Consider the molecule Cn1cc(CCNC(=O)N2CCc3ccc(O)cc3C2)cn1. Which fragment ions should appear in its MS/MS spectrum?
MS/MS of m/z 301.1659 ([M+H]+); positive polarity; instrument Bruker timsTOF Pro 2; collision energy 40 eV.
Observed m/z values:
158.061	100
176.071	64
105.070	43
133.065	37
130.065	33
121.065	29
109.076	22
150.092	18
CCS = 159.8
